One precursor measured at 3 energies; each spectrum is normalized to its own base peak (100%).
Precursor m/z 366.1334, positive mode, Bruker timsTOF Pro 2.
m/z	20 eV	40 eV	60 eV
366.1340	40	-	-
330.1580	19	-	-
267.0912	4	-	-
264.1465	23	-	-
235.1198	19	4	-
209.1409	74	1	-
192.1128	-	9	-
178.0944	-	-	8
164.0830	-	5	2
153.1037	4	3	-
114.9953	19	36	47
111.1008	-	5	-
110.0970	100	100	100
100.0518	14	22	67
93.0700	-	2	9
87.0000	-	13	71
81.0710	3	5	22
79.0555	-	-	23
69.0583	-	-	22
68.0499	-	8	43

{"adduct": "[M+H]+", "fragments": "330.1580 C16H20N5O3+; 264.1465 C12H18N5O2+; 235.1198 C11H15N4O2+; 209.1409 C10H17N4O+; 114.9953 C5H4ClO+; 110.0970 C7H12N+; 100.0518 C3H6N3O+; 87.0000 C4H4Cl+", "formula": "C16H20ClN5O3", "smiles": "Cn1c(C2C(C3CC3)CCN2C(=O)NCc2ccc(Cl)o2)n[nH]c1=O"}
